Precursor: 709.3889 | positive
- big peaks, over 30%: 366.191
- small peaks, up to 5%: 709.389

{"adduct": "[2M+Na]+", "neutral_mass": "343.2008", "formula": "C18H25N5O2", "fragments": "366.191 C18H25N5NaO2+", "instrument": "Bruker timsTOF Pro 2", "collision_energy": "20 eV", "ccs": "274.7"}
